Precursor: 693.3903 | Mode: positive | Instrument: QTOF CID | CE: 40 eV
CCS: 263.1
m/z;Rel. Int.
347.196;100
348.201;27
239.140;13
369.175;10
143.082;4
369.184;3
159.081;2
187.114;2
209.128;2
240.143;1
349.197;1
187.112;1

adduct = [2M+Na]+
formula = C18H26FN3O2
smiles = CN1CCN(C2CCN(CCCOc3ccc(F)cc3)CC2)C1=O
